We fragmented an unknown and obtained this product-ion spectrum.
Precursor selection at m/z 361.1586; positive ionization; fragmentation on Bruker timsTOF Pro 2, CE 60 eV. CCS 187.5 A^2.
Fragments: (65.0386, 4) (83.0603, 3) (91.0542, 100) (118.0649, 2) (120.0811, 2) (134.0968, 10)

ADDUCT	[M+H]+
NEUTRAL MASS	360.1508
FRAGMENTS	134.0968 C9H12N+, 91.0542 C7H7+, 65.0386 C5H5+
DIAGNOSTIC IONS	91.0542 = benzyl/tropylium
FORMULA	C19H24N2O3S
SMILES	CCOc1ccc(S(=O)(=O)N2CCN(Cc3ccccc3)CC2)cc1
